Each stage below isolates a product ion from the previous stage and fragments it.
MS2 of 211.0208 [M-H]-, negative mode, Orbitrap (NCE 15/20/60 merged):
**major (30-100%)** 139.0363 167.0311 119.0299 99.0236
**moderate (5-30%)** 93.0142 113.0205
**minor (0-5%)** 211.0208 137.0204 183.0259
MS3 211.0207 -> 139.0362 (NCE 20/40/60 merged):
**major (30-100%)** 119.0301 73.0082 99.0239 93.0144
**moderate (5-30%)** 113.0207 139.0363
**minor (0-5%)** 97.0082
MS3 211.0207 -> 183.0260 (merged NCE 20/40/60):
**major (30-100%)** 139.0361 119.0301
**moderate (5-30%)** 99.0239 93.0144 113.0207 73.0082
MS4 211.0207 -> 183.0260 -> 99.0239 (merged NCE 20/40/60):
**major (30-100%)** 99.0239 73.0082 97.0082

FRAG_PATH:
C10H5F2O3- -(C2O3)-> C8H5F2-
C10H5F2O3- -(CO)-> C9H5F2O2-
Q: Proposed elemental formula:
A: C10H6F2O3
Q: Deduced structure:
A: Cc1c(C(=O)O)oc2c(F)cc(F)cc12
